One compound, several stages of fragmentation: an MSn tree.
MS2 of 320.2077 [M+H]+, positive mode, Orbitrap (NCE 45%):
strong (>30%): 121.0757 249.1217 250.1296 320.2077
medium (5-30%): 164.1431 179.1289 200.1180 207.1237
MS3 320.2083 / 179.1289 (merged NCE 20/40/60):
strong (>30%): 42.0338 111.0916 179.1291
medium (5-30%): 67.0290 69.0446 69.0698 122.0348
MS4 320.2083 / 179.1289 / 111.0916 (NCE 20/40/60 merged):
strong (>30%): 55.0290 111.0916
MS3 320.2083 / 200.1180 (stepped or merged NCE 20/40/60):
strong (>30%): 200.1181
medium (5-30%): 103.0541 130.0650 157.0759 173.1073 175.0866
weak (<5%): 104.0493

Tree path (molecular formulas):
C16H26N5O2+, minus C7H11NO2 gives C9H15N4+
Q: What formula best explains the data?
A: C16H25N5O2
Q: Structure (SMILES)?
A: CCCCCn1c(N2CCCCC2)nc2c1c(=O)[nH]c(=O)n2C
Q: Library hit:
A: 3-methyl-7-pentyl-8-piperidin-1-ylpurine-2,6-dione
